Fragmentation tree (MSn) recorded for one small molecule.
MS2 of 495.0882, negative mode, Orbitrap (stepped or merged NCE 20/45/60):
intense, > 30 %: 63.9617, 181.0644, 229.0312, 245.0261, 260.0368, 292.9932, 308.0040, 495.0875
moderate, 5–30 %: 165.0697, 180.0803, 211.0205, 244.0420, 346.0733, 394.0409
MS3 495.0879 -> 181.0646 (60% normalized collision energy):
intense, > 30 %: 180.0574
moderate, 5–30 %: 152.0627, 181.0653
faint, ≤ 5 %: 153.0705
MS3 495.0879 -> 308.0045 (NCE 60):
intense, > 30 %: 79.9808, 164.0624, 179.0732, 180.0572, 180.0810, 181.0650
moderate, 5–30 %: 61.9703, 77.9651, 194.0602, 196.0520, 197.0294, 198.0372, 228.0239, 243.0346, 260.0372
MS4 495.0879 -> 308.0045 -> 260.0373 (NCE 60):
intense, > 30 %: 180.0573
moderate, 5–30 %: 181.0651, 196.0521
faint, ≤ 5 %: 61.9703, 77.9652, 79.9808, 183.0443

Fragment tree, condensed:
C21H23N2O8S2- -(C8H13NO4)-> C13H10NO4S2- -(OS)-> C13H10NO3S-
Question: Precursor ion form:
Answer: [M-H]-
Question: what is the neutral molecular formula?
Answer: C21H24N2O8S2
Question: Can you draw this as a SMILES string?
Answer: CCC(NS(=O)(=O)c1ccc2c(c1)Cc1cc(S(=O)(=O)NC(CC)C(=O)O)ccc1-2)C(=O)O
